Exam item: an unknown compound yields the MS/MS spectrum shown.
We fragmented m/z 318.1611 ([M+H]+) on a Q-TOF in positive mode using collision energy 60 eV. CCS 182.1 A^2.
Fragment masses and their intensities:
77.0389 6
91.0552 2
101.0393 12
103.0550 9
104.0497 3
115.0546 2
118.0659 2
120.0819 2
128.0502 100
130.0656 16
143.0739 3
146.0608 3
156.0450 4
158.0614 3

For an [M+H]+ ion, the uncharged species has mass 318.1611 - 1.0073 = 317.1538 Da.
29 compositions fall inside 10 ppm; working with C20H19N3O (+3.2 ppm; RDBE 13).
Candidate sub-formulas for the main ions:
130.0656 C9H8N+, loss of C11H12N2O
128.0502 C9H6N+, loss of C11H14N2O
103.0550 C8H7+, loss of C12H13N3O
101.0393 C8H5+, loss of C12H15N3O
77.0389 C6H5+, loss of C14H15N3O; phenyl
Rough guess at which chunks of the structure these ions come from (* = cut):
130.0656 *c1cncc2ccccc12
128.0502 *c1cncc2ccccc12
77.0389 *c1ccccc1
In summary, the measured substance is O=C(c1cncc2ccccc12)N1CCN(c2ccccc2)CC1, of composition C20H19N3O.
